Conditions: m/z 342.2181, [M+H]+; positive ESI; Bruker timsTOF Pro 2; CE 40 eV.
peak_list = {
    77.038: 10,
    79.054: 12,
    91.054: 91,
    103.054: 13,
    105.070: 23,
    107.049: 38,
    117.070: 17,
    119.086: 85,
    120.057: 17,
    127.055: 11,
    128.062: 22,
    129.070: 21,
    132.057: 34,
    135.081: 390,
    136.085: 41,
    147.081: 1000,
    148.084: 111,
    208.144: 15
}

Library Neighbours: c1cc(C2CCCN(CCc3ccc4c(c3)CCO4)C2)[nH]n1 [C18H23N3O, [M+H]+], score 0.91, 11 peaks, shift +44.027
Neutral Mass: 341.2103
Candidate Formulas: C20H27N3O2 (+1.5 ppm), C13H32FN5S2 (+7.3 ppm), C12H28FN5O5 (+9.9 ppm); 29 CHNOPSFCl formulas within 10 ppm
Formula: C20H27N3O2
Precursor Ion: C20H28N3O2+
Smiles: c1cc(CCN2CCCC(c3noc(C(C)C)n3)C2)cc2c1OCC2
Name: 1-[2-(2,3-dihydro-1-benzofuran-5-yl)ethyl]-3-[5-(propan-2-yl)-1,2,4-oxadiazol-3-yl]piperidine
